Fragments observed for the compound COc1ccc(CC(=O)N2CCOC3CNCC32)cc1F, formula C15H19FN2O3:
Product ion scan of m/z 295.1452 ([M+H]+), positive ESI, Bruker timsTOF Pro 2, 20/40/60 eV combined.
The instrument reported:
<peaks>
68.0494 <6> [C4H6N+]
77.0385 <11> [C6H5+]
86.0600 <3> [C4H8NO+]
91.0542 <2> [C7H7+]
94.0651 <4> [C6H8N+]
96.0369 <6> [C6H5F+]
100.0759 <5> [C5H10NO+]
105.0336 <7> [C7H5O+]
109.0449 <4> [C7H6F+]
112.0758 <10> [C6H10NO+]
124.0323 <3> [C7H5FO+]
129.1026 <58> [C6H13N2O+]
139.0558 <100> [C8H8FO+]
295.1456 <99> [C15H20FN2O3+]
</peaks>
CCS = 168.3
